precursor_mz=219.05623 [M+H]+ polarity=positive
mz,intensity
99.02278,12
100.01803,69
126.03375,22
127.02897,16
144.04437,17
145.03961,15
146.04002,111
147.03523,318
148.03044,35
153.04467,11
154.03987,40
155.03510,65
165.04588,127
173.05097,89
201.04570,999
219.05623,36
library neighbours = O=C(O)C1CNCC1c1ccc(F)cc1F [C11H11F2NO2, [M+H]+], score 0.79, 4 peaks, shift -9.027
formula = C11H7FN2O2
neutral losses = H2O (water) to 201.04570, CH2O2 (formic acid (or H2O + CO)) to 173.05097
rdbe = 9
smiles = O=C(O)c1c(F)cccc1-c1ncccn1
name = 2-fluoro-6-(pyrimidin-2-yl)benzoic acid
instrument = Orbitrap ID-X, MSn scans merged into one pseudo-MS2
collision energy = NCE 15/20/40/60 merged
